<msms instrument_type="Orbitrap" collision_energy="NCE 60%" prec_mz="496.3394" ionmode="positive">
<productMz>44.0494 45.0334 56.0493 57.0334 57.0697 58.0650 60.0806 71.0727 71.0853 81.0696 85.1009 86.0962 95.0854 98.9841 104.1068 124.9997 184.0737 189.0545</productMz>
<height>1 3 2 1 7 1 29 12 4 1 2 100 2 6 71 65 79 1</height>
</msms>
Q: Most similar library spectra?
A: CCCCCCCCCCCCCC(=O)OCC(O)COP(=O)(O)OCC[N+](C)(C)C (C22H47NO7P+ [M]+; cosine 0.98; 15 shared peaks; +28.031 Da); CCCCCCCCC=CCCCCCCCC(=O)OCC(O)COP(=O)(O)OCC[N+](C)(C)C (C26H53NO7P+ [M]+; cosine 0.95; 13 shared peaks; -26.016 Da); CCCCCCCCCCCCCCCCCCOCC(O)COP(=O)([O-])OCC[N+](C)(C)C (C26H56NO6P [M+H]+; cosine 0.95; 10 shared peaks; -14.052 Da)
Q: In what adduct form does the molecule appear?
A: [M]+
Q: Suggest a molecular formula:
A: C24H51NO7P+
Q: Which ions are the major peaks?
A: 184.0737 C5H15NO4P+; 124.9997 C2H6O4P+; 104.1068 C5H14NO+; 98.9841 H4O4P+; 86.0962 C5H12N+; 71.0727 C4H9N+; 60.0806 C3H10N+; 57.0697 C4H9+
Q: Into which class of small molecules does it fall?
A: Glycerophospholipids / Glycerophosphocholines
Q: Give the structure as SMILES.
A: CCCCCCCCCCCCCCCC(=O)OCC(O)COP(=O)(O)OCC[N+](C)(C)C
